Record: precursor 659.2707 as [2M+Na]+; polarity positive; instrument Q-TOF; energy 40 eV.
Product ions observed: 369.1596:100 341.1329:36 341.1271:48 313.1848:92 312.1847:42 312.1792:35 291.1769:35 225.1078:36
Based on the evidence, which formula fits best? C17H22N2O2S.
